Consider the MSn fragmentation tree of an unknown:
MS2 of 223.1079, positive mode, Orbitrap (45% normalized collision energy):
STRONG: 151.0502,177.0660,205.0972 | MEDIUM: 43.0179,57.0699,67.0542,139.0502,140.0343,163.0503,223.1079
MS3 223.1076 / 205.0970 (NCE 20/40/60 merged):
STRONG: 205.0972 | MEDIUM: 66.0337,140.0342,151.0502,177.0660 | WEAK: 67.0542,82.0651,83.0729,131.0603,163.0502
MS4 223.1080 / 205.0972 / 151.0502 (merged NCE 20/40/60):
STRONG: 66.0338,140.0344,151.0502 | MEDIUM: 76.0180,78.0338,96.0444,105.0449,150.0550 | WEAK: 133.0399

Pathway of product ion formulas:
C11H15N2O3+, minus H2O gives C11H13N2O2+, minus C4H6 gives C7H7N2O2+
{"adduct": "[M+H]+", "formula": "C11H14N2O3", "smiles": "O=C(O)c1ccnc(N2CCCC2CO)c1"}
